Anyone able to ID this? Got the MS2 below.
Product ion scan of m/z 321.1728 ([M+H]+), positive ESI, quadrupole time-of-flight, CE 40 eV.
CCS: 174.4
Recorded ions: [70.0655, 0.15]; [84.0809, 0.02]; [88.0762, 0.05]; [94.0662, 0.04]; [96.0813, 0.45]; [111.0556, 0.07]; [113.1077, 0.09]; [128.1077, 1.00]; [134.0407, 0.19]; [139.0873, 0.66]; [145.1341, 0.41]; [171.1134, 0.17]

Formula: C16H21FN4O2
Groups: methoxy, tertiary amine, nitrile, urea, benzene ring, pyrrolidine, aryl fluoride
Smiles: COCCN1CCC(NC(=O)NCc2cc(C#N)ccc2F)C1
